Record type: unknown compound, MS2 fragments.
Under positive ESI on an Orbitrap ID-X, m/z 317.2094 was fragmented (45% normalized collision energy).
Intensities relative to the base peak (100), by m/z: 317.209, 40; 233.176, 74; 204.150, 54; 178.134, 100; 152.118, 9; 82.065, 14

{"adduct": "[M+H]+", "formula": "C16H24N6O", "groups": "tertiary amine; piperazine; pyrimidine", "smiles": "Cc1noc(CN2CCN(c3cc(C(C)(C)C)ncn3)CC2)n1"}
